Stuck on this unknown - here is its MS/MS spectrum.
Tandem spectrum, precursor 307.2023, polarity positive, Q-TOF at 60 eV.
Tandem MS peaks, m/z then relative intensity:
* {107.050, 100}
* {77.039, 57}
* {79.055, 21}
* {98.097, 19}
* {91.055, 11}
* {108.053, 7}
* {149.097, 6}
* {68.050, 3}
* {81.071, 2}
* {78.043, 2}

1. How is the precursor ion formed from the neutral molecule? [M+H]+
2. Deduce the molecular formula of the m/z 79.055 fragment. C6H7+
3. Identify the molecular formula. C17H26N2O3
4. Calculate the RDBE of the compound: 6
5. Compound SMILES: CCCOc1cccc(CNC(=O)N2CCC(C(C)O)C2)c1
